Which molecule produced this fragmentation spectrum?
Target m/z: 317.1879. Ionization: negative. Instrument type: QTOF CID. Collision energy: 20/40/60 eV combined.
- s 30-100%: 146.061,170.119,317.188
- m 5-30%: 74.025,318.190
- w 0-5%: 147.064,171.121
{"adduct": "[M-H]-", "precursor_ion": "C18H25N2O3-", "fragments": "170.119 C9H16NO2-, 146.061 C9H8NO-, 74.025 C2H4NO2-", "formula": "C18H26N2O3", "smiles": "CC1CCCCC1OCC(=O)NC(Cc1ccccc1)C(N)=O", "name": "2-{2-[(2-methylcyclohexyl)oxy]acetamido}-3-phenylpropanamide"}
